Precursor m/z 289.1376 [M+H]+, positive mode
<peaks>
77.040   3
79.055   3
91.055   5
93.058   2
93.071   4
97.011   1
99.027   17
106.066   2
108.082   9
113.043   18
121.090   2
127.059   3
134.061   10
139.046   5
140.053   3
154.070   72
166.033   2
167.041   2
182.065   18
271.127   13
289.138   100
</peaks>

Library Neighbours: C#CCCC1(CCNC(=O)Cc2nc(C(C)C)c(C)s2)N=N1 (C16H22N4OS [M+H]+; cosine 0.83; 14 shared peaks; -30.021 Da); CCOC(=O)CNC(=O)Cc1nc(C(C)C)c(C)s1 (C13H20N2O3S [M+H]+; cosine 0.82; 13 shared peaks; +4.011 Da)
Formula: C16H20N2OS
Fragments: 271.127 C16H19N2S+, 182.065 C9H12NOS+, 154.070 C8H12NS+
Smiles: Cc1cccc(NC(=O)Cc2nc(C(C)(C)C)cs2)c1
Instrument: Bruker timsTOF Pro 2
Collision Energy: 20/40/60 eV combined
Ccs: 174.0
